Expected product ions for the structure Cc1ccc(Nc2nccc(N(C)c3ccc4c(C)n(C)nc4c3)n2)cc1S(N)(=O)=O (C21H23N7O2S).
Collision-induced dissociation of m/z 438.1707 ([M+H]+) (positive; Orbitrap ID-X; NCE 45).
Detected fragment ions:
316.1555[3]|326.1395[3]|327.1353[4]|328.1553[8]|341.1507[4] C20H17N6+|342.1582[8] C20H18N6+|357.1815[100] C21H21N6+|438.1703[9] C21H24N7O2S+
